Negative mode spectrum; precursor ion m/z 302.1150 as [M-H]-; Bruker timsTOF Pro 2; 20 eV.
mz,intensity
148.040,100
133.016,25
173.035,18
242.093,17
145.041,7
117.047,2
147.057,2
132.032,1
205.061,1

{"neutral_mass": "303.1219", "precursor_ion": "C15H16N3O4-", "fragments": "173.035 C9H5N2O2-, 148.040 C8H6NO2-, 133.016 C7H3NO2-", "formula": "C15H17N3O4", "rdbe": "9", "groups": "amide; lactam; methoxy; nitrile; benzene ring", "smiles": "COc1cc(C#N)ccc1OCC(=O)NC1CC(=O)N(C)C1"}
